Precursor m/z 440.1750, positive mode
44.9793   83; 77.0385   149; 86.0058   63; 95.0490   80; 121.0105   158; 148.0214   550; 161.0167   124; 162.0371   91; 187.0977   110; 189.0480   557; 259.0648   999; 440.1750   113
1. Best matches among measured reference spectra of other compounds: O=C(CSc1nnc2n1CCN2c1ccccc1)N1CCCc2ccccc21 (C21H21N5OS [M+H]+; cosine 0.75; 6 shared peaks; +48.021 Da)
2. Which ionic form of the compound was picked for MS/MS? [M+H]+
3. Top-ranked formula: C22H25N5O3S
4. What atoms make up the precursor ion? C22H26N5O3S+
5. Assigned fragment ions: 259.0648 C12H11N4OS+; 187.0977 C10H11N4+; 77.0385 C6H5+
6. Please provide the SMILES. COc1ccc(CCNC(=O)CSc2nnc3n2CCN3c2ccccc2)cc1OC
7. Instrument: Orbitrap ID-X, MSn scans merged into one pseudo-MS2
8. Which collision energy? stepped or merged NCE 20/30/40/45/60
